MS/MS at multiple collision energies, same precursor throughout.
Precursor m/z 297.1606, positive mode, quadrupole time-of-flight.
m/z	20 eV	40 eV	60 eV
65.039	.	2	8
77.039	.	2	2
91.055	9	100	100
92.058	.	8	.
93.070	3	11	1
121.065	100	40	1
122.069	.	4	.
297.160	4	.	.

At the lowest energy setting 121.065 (C8H9O+) is the base peak; at the highest, 91.055 (C7H7+) is.
{"adduct": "[M+H]+", "fragments": "121.065 C8H9O+; 93.070 C7H9+; 91.055 C7H7+", "formula": "C18H20N2O2", "smiles": "COc1ccccc1CN(CCO)Cc1ccc(C#N)cc1", "name": "4-{[(2-hydroxyethyl)[(2-methoxyphenyl)methyl]amino]methyl}benzonitrile"}
